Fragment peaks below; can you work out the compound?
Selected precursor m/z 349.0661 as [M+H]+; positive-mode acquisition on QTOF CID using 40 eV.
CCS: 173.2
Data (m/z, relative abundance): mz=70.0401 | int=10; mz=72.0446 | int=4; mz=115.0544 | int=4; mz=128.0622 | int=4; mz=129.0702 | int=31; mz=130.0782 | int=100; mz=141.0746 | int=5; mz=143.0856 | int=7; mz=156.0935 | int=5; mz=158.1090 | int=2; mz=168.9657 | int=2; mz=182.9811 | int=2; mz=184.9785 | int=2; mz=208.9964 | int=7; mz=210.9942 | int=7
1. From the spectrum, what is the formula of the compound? C15H17BrN4O
2. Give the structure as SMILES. CC(C(=O)NC1(c2ccccc2Br)CCC1)n1cncn1
